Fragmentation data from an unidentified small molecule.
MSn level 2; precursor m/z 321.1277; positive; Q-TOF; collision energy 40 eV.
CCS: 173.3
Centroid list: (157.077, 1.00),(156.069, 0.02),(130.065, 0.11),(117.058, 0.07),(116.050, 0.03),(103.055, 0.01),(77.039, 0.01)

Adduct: [M+H]+
Neutral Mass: 320.1195
Fragments: 157.077 C10H9N2+
Formula: C16H20N2O3S
Smiles: O=S(=O)(CCC1CCCO1)Cc1ccn(-c2ccccc2)n1
